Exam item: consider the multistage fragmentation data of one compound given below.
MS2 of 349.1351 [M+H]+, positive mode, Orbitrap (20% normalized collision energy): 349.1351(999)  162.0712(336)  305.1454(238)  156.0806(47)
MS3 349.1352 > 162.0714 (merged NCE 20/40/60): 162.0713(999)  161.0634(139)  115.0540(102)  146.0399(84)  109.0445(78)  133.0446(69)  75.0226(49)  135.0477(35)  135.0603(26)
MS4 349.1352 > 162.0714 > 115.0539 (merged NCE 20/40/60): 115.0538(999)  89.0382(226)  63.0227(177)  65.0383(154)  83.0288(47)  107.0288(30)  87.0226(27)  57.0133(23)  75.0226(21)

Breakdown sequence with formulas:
C21H18FN2O2+ -(C11H9NO2)-> C10H9FN+ -(CH2FN)-> C9H7+
FORMULA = C21H17FN2O2
SMILES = Cc1c(Cc2ccc3ccccc3n2)c2cc(F)ccc2n1CC(=O)O
